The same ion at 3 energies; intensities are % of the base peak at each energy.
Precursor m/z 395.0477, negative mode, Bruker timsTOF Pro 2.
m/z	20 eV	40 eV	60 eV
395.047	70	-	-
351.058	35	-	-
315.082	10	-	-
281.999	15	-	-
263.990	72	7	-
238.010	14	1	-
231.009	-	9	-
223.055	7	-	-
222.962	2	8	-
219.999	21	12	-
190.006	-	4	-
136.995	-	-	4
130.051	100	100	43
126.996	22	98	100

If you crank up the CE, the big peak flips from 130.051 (C5H8NO3-) to 126.996 (C6H4ClO-).
{"adduct": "[M-H]-", "fragments": "351.058 C16H16ClN2O3S-; 263.990 C12H7ClNO2S-; 238.010 C11H9ClNOS-; 219.999 C11H7ClNS-; 130.051 C5H8NO3-; 126.996 C6H4ClO-", "formula": "C17H17ClN2O5S", "smiles": "O=C(O)C1COCCN1C(=O)Cc1csc(COc2ccc(Cl)cc2)n1", "name": "4-(2-{2-[(4-chlorophenoxy)methyl]-1,3-thiazol-4-yl}acetyl)morpholine-3-carboxylic acid"}
